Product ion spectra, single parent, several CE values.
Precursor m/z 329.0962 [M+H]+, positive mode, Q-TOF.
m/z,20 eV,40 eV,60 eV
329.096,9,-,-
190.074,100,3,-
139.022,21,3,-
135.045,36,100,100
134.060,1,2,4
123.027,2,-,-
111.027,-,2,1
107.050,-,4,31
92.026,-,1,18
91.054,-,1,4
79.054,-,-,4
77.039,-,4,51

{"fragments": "190.074 C10H10N2O2+; 139.022 C7H7OS+; 107.050 C7H7O+; 92.026 C6H4O+; 77.039 C6H5+", "formula": "C17H16N2O3S", "smiles": "COc1ccc(-c2nc(CS(=O)c3cccc(C)c3)no2)cc1"}
